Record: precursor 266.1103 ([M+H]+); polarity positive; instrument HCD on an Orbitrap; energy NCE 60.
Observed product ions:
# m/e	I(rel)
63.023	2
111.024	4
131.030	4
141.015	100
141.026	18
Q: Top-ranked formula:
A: C13H13F2N3O
Q: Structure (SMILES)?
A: Cc1c(NC(=O)c2c(F)cccc2F)n[nH]c1CC
